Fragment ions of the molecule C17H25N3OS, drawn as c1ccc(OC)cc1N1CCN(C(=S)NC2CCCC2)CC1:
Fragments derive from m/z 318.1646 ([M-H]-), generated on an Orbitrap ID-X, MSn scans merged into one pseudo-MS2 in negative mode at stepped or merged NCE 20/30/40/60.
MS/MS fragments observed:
mass=56.0504;height=63 "C3H6N-"
mass=57.9750;height=24 "CNS-"
mass=107.0377;height=56 "C6H5NO-"
mass=122.0610;height=50 "C7H8NO-"
mass=191.1183;height=999 "C11H15N2O-"
mass=318.1636;height=801 "C17H24N3OS-"
